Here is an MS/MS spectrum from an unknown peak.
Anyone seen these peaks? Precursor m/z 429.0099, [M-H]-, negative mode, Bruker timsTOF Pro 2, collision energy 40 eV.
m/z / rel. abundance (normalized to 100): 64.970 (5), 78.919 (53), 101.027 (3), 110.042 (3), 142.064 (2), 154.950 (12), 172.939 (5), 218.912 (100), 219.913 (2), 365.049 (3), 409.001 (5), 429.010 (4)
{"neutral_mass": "430.0162", "precursor_ion": "C17H16BrF2N2O2S-", "diagnostic_ions": "78.919 = bromide", "formula": "C17H17BrF2N2O2S", "groups": "aniline nitrogen, sulfonamide, benzene ring, pyrrolidine, aryl fluoride, aryl bromide", "smiles": "O=S(=O)(NCC1CCN(c2ccc(F)cc2)C1)c1cc(Br)ccc1F"}
